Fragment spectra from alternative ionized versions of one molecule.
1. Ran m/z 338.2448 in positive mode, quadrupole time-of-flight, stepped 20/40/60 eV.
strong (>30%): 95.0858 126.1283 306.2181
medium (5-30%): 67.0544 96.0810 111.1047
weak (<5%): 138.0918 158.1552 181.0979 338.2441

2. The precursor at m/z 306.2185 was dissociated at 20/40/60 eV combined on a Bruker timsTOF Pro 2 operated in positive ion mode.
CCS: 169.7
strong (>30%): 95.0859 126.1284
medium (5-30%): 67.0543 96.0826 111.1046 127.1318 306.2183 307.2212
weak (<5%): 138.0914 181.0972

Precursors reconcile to 337.2375 from 338.2448 as [M+H]+; 337.2374 from 306.2185 as [M+H-CH3OH]+.
Question: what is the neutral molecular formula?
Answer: C18H31N3O3
Question: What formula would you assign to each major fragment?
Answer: from the [M+H]+ precursor, 306.2181 C17H28N3O2+; 126.1283 C8H16N+; 96.0810 C6H10N+; 95.0858 C7H11+; 67.0544 C5H7+
Question: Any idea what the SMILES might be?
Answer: COC1(C)CC(N(C)C(=O)NC(C)Cc2c(C)noc2C)C1(C)C
